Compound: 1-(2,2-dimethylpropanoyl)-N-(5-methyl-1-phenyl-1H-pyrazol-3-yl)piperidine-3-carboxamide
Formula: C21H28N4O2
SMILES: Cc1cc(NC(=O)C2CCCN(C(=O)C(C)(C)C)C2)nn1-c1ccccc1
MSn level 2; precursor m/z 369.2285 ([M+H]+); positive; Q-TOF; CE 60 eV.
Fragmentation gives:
dominant: 174.104
intermediate: 84.082 / 112.077 / 130.066 / 133.078 / 157.077 / 184.088 / 186.103
